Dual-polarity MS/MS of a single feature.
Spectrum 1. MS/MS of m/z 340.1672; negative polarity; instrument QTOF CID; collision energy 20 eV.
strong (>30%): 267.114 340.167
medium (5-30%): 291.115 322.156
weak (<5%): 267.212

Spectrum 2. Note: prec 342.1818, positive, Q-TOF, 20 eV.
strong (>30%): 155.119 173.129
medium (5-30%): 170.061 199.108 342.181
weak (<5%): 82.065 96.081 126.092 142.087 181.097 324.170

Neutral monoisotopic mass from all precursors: 341.1745 from 340.1672 as [M-H]-; 341.1745 from 342.1818 as [M+H]+.
{"formula": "C19H23N3O3", "fragments": "from the [M+H]+ precursor, 199.108 C9H15N2O3+; 173.129 C8H17N2O2+; 170.061 C11H8NO+; 155.119 C8H15N2O+; 96.081 C6H10N+", "name": "2-[3-hydroxy-1-(5-phenyl-1H-pyrrole-2-carbonyl)piperidin-3-yl]-N-methylacetamide", "smiles": "CNC(=O)CC1(O)CCCN(C(=O)c2ccc(-c3ccccc3)[nH]2)C1"}
